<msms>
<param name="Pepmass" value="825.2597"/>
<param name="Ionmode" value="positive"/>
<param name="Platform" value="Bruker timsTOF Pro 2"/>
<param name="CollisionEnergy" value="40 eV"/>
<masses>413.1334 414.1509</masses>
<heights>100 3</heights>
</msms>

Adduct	[2M+H]+
Formula	C20H15F3N6O
Precursor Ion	C40H31F6N12O2+
